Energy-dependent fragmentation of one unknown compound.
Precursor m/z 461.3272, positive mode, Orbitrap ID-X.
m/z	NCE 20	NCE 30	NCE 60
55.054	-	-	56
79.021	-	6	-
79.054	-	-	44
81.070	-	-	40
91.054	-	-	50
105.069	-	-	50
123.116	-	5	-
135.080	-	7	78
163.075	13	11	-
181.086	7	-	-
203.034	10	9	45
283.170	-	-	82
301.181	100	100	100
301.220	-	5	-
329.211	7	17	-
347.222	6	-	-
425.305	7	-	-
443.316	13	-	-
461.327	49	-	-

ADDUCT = [M+H-H2O]+
FORMULA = C28H46O6
CLASS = Steroids and steroid derivatives / Bile acids, alcohols and derivatives
SMILES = CC(C)C(C)CC(O)C(C)(O)C1CCC2(O)C3=CC(=O)C4CC(O)C(O)CC4(C)C3CCC12C
REPORTED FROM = Polyporus umbellatus
